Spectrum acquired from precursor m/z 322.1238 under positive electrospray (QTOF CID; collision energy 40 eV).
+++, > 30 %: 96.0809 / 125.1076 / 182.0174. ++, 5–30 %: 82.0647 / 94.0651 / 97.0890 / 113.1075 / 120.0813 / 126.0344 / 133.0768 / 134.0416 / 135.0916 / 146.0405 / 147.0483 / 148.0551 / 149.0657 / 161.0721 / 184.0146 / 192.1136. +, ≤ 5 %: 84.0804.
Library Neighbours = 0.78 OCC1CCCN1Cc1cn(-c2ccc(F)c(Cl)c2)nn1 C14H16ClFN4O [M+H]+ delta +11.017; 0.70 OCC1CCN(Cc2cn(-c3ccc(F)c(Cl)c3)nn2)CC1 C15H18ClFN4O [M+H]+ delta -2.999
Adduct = [M+H]+
Neutral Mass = 321.1157
Formula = C15H17ClFN5
Precursor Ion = C15H18ClFN5+
Fragments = 125.1076 C7H13N2+; 113.1075 C6H13N2+; 97.0890 C6H11N+; 96.0809 C6H10N+; 94.0651 C6H8N+
Rdbe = 9
Groups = secondary amine; tertiary amine; benzene ring; pyrrolidine; aryl fluoride; aryl chloride
Smiles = n1(-c2ccc(F)c(Cl)c2)cc(CN2CCC3CNCC32)nn1
